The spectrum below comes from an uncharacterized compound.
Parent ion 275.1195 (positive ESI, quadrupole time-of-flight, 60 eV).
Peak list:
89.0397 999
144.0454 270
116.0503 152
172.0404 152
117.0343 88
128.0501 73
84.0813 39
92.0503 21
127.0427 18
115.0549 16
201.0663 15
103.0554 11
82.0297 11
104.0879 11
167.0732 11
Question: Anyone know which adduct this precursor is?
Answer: [M+H]+
Question: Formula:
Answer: C15H15FN2O2
Question: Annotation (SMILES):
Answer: c1ccc2c(=O)[nH]cc(C(=O)N3CCCC(F)C3)c2c1
Question: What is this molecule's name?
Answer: 4-(3-fluoropiperidine-1-carbonyl)-1,2-dihydroisoquinolin-1-one
